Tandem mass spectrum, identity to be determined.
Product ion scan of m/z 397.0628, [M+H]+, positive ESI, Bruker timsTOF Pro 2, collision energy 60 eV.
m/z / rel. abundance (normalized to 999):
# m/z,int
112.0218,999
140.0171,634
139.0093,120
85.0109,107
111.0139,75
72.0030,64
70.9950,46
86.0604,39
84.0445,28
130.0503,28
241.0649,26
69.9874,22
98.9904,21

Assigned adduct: [M+H]+. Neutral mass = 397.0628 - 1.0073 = 396.0555 Da.
231 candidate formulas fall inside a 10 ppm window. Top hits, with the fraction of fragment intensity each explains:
C10H17ClN8O3S2 +0.4 ppm, 100%
C16H9FN8O2S +0.5 ppm, 100%
C17H13N6O2PS -0.8 ppm, 100%
C12H14F2N4O7S +1.0 ppm, 100%
C17H17ClN2O5S +2.2 ppm, 100%
Fragments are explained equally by C17H17ClN2O5S and C10H17ClN8O3S2; identified formula C17H17ClN2O5S (+2.2 ppm, RDBE 10).
The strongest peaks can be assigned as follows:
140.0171 C6H6NOS+, loss of C11H12ClNO4
112.0218 C5H6NS+, loss of C12H12ClNO5
111.0139 C5H5NS+, loss of C12H13ClNO5
86.0604 C4H8NO+, loss of C13H10ClNO4S
Structural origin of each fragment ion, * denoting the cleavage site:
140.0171 *Cc1nc(C)c(C(*)=O)s1
112.0218 *Cc1nc(C)c(*)s1
111.0139 *Cc1nc(C)c(*)s1
86.0604 *C1CN(*)CCO1
Formula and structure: C17H17ClN2O5S; Cc1nc(COc2ccc(Cl)cc2)sc1C(=O)N1CCOC(C(=O)O)C1
